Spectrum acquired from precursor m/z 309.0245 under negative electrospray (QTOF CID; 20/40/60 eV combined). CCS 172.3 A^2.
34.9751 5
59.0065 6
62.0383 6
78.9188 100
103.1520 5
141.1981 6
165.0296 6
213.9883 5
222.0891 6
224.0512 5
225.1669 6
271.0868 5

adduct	[M-H]-
formula	C13H15BrN2O2
diagnostic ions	78.9188 = bromide
smiles	C=CC(CO)NC(=O)c1cc(Br)cnc1C1CC1
name	5-bromo-2-cyclopropyl-N-[(2R)-1-hydroxybut-3-en-2-yl]pyridine-3-carboxamide
